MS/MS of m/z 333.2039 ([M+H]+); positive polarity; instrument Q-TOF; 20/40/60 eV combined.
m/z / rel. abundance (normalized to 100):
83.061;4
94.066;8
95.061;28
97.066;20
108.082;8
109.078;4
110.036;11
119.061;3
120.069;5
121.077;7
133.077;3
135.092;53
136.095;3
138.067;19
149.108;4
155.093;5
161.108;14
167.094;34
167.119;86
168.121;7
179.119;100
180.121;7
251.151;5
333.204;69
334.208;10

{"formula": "C16H24N6O2", "name": "1-ethyl-4-methyl-N-{[(2R,3S)-2-(1-methyl-1H-pyrazol-4-yl)oxan-3-yl]methyl}-1H-1,2,3-triazole-5-carboxamide", "smiles": "CCn1nnc(C)c1C(=O)NCC1CCCOC1c1cnn(C)c1"}
